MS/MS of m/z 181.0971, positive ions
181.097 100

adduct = [M+H]+
formula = C9H12N2O2
instrument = Orbitrap ID-X
collision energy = NCE 20
